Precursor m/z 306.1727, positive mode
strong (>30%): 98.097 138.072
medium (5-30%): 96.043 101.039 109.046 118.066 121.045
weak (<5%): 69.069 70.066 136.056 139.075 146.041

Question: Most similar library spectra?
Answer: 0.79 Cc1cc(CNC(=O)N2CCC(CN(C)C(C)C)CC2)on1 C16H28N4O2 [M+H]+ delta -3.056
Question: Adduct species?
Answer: [M+H]+
Question: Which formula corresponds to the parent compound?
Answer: C15H20FN5O
Question: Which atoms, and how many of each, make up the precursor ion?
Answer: C15H21FN5O+
Question: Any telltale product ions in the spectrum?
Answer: 109.046 = fluorobenzyl
Question: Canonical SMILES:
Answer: CN(C)C(CNC(=O)CCn1cncn1)c1cccc(F)c1
Question: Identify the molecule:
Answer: N-[2-(dimethylamino)-2-(3-fluorophenyl)ethyl]-3-(1H-1,2,4-triazol-1-yl)propanamide
Question: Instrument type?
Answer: Bruker timsTOF Pro 2
Question: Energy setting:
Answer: 60 eV
Question: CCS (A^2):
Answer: 168.8
